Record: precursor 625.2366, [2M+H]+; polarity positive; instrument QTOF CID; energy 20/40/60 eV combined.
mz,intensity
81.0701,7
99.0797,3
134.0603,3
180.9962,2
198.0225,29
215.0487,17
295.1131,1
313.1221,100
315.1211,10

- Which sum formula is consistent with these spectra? C14H20N2O4S
- Any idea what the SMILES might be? NS(=O)(=O)c1ccc(C)cc1C(=O)NC1CCCOCC1
